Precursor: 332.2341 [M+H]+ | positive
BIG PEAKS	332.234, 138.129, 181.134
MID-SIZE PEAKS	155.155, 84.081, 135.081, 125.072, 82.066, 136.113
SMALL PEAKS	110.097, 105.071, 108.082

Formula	C19H29N3O2
Fragments	181.134 C10H17N2O+, 155.155 C9H19N2+, 138.129 C9H16N+, 136.113 C9H14N+, 135.081 C9H11O+, 125.072 C6H9N2O+, 84.081 C5H10N+, 82.066 C5H8N+
Diagnostic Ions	84.081 = tetrahydropyridinium (piperidine type)
Groups	methoxy, tertiary amine, urea, benzene ring, piperidine
Name	3-[2-(4-methoxyphenyl)ethyl]-1-[1-(2-methylprop-2-en-1-yl)piperidin-4-yl]urea
Smiles	C1CC(NC(=O)NCCc2ccc(OC)cc2)CCN1CC(=C)C
Instrument	Bruker timsTOF Pro 2
Collision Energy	stepped 20/40/60 eV
Ccs	177.2
